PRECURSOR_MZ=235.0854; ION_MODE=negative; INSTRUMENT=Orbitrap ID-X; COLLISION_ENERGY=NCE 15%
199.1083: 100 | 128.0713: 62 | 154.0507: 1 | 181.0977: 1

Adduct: [M+Cl]-
Candidate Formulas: C9H16N2O3 (-0.5 ppm)
Formula: C9H16N2O3
Rdbe: 3
Name: 1-[(ethylcarbamoyl)amino]cyclopentane-1-carboxylic acid
Smiles: CCNC(=O)NC1(C(=O)O)CCCC1
